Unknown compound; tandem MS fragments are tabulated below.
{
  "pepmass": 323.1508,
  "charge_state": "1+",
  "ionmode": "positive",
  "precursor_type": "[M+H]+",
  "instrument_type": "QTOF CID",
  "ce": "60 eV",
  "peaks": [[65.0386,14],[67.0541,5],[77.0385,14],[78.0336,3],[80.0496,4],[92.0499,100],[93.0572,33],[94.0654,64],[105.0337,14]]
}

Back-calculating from [M+H]+, 323.1508 - 1.0073 yields a neutral mass of 322.1435 Da.
Of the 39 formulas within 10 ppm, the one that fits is C18H18N4O2 (+1.7 ppm, RDBE 12).
Annotated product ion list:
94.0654 C6H8N+, loss of C12H11N3O2
93.0572 C6H7N+, loss of C12H12N3O2
92.0499 C6H6N+, loss of C12H13N3O2
80.0496 C5H6N+, loss of C13H13N3O2
77.0385 C6H5+, loss of C12H14N4O2; phenyl
Parts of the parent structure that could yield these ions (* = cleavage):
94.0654 *Cc1cccnc1
93.0572 *Cc1cccnc1
92.0499 *Cc1cccnc1
80.0496 *c1cccnc1
This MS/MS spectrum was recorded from c1ccc(-c2nc(C3COCCN3Cc3cccnc3)no2)cc1, which has the formula C18H18N4O2.
